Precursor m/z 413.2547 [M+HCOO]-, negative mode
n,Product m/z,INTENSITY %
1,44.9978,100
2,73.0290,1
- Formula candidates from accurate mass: C17H32F4N4 (+0.5 ppm), C21H36O5 (+0.6 ppm), C15H37N4O4P (+3.4 ppm), C22H37FOS (+4.3 ppm); 14 CHNOPSFCl formulas within 5 ppm
- What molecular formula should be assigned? C21H36O5
- In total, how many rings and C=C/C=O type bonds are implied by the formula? 4
- Annotation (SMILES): CC12CCC(O)CC1CCC1C2C(O)CC2(C)C1CCC2(O)C(O)CO
- Proposed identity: Cortol
- MS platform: Orbitrap ID-X
- Energy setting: 60% (normalized)
